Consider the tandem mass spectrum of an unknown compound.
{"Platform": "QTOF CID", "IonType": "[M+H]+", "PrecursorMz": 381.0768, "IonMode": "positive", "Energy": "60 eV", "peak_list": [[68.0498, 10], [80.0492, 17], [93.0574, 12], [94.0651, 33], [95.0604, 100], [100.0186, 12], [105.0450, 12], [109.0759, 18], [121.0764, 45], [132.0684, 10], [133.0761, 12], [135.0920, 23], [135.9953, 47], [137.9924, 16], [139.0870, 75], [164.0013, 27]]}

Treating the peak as [M+H]+ leaves a neutral of 381.0768 - 1.0073 = 380.0695 Da.
Mass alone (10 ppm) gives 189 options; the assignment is C16H17ClN4O3S, error -3.9 ppm, RDBE 10.
My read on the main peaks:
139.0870 C7H11N2O+, loss of C9H7ClN2O2S
135.9953 C7H3ClN+, loss of C9H15N3O3S
121.0764 C7H9N2+, loss of C9H9ClN2O3S
95.0604 C5H7N2+, loss of C11H11ClN2O3S
94.0651 C6H8N+, loss of C10H10ClN3O3S
All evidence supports C16H17ClN4O3S with the connectivity Cn1cc(C2CN(S(=O)(=O)c3cc(Cl)ccc3C#N)CC2CO)cn1.
